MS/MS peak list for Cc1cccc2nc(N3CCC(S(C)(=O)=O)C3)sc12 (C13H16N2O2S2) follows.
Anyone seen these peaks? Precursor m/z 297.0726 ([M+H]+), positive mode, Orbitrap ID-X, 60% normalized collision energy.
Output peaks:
[
150.037=14
177.048=100
217.080=8
]
